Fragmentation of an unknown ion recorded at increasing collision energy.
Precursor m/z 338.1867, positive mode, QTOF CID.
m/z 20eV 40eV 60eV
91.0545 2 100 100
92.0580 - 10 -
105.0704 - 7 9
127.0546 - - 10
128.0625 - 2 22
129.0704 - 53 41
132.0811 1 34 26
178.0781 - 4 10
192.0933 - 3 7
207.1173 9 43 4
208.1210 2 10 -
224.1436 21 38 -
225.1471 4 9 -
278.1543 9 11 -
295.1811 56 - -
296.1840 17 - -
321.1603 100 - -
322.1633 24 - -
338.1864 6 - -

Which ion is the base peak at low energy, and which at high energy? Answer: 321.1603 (C20H21N2O2+) and 91.0545 (C7H7+), respectively.
{"adduct": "[M+H]+", "fragments": "321.1603 C20H21N2O2+, 295.1811 C19H23N2O+, 278.1543 C19H20NO+, 224.1436 C16H18N+, 207.1173 C16H15+, 178.0781 C14H10+, 132.0811 C9H10N+, 129.0704 C10H9+", "formula": "C20H23N3O2", "smiles": "NC(=O)NCCC(=O)N1CCc2ccccc2C1Cc1ccccc1"}
